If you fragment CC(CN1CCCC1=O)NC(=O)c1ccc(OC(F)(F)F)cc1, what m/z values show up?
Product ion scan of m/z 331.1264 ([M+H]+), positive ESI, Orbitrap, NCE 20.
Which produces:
# m/e	relative abundance
125.107	999
126.091	314
189.016	61
246.074	50
331.126	142
